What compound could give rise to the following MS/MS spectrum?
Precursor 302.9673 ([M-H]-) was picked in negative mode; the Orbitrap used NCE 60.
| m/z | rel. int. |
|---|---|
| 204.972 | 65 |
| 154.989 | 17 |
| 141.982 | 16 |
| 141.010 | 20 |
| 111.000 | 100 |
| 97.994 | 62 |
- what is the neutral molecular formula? C10H9ClN2O3S2
- Structure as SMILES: COc1cc(S(=O)(=O)Nc2nccs2)ccc1Cl
